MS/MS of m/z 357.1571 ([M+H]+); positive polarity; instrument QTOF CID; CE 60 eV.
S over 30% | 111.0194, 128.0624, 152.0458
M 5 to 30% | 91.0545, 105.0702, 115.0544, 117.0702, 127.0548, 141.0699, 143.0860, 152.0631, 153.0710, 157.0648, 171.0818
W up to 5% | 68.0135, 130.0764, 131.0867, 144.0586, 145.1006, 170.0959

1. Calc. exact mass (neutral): 356.1485
2. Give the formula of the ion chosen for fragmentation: C18H21N4O4+
3. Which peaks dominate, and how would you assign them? 152.0631 C12H8+; 152.0458 C6H6N3O2+; 143.0860 C11H11+; 128.0624 C10H8+; 127.0548 C10H7+; 117.0702 C9H9+; 115.0544 C9H7+; 105.0702 C8H9+
4. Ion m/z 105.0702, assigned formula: C8H9+
5. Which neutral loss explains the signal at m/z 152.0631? C6H13N4O4
6. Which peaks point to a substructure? 91.0545 = benzyl/tropylium
7. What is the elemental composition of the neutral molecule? C18H20N4O4
8. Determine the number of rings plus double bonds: 11
9. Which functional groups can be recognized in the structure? carboxylic acid, methoxy, urea, benzene ring, piperidine, pyrimidine
10. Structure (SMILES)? COc1cc(NC(=O)N2CCC(c3ccccc3C(=O)O)CC2)ncn1
